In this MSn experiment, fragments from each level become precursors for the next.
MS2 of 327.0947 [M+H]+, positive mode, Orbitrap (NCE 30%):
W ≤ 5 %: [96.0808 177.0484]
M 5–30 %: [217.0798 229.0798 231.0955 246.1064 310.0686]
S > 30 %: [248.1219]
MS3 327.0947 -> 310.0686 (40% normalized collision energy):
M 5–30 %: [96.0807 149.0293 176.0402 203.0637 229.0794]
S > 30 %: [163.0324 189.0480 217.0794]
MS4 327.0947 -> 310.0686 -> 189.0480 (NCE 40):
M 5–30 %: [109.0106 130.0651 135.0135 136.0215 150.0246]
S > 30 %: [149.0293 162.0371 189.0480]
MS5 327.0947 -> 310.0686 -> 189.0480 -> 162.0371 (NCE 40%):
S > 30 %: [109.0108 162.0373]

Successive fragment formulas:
C13H19N4O2S2+ -(H3N)-> C13H16N3O2S2+ -(C3H7NO2S)-> C10H9N2S+ -(CHN)-> C9H8NS+
FORMULA: C13H18N4O2S2
SMILES: NS(=O)(=O)NCC1CCCN(c2nc3ccccc3s2)C1
